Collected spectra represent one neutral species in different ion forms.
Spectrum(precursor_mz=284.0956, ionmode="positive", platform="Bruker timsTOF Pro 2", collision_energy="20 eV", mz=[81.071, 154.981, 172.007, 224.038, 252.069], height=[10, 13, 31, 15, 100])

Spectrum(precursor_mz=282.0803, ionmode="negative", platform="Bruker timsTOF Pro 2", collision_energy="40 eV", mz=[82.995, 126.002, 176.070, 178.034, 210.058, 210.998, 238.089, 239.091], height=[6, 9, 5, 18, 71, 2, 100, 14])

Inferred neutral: 283.0883 from 284.0956 as [M+H]+; 283.0876 from 282.0803 as [M-H]-
formula	C13H17NO4S
fragments	from the [M-H]- precursor, 178.034 C9H8NOS-; 126.002 C5H4NOS-; 82.995 C4H3S-
name	5-{[1-(2-methoxyethyl)cyclobutyl]carbamoyl}thiophene-2-carboxylic acid
smiles	C(=O)(O)c1ccc(C(=O)NC2(CCOC)CCC2)s1
